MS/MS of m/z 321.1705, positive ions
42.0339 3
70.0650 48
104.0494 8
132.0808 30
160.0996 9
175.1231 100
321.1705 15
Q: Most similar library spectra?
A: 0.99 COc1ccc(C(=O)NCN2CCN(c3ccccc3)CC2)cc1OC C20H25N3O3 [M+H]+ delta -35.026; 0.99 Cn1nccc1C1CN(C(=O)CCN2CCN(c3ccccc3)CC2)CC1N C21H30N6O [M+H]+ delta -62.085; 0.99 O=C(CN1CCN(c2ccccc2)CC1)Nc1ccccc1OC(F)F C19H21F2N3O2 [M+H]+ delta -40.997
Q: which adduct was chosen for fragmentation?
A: [M+H]+
Q: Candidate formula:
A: C19H20N4O
Q: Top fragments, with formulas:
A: 175.1231 C11H15N2+; 160.0996 C10H12N2+; 132.0808 C9H10N+; 104.0494 C7H6N+; 70.0650 C4H8N+
Q: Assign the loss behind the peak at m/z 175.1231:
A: C8H6N2O
Q: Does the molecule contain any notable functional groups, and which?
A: tertiary amine; aniline nitrogen; benzene ring; piperazine
Q: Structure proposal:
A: n1nc(CN2CCN(c3ccccc3)CC2)oc1-c1ccccc1
Q: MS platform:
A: Orbitrap ID-X
Q: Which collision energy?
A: merged NCE 20/30/60
